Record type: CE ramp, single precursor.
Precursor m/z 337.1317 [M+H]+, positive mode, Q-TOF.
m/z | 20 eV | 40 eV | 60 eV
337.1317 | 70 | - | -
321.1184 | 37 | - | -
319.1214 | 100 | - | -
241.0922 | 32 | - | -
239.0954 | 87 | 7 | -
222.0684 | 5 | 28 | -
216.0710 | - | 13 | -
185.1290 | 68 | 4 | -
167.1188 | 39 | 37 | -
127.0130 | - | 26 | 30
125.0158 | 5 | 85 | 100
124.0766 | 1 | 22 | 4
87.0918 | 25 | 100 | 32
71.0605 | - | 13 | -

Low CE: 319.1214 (C17H20ClN2O2+) most intense. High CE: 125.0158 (C7H6Cl+) most intense.
Which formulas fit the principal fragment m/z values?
319.1214 C17H20ClN2O2+; 239.0954 C12H16ClN2O+; 222.0684 C12H13ClNO+; 185.1290 C9H17N2O2+; 167.1188 C9H15N2O+; 125.0158 C7H6Cl+; 124.0766 C7H10NO+; 87.0918 C4H11N2+
Elemental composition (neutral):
C17H21ClN2O3
Which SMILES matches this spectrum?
O=C(Cc1ccc(Cl)cc1)N1CCN(C(=O)C2(O)CCC2)CC1
